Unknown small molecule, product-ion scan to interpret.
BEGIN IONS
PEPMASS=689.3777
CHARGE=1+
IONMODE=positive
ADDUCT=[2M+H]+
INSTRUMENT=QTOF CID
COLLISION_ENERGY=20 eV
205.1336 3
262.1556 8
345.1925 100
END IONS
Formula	C18H24N4O3
Smiles	CNC(=O)c1ccc(CN(C(=O)CNC(=O)NC2CC2)C2CC2)cc1
